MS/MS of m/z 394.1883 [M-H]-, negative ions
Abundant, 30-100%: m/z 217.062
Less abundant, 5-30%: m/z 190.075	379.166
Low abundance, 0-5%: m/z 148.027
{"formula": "C21H25N5O3", "precursor_ion": "C21H24N5O3-", "smiles": "COc1ccc(NC(=O)C2CCN(c3ncccn3)CC2)cc1N1CCCC1=O", "instrument": "Bruker timsTOF Pro 2", "collision_energy": "40 eV", "ccs": "209.6"}
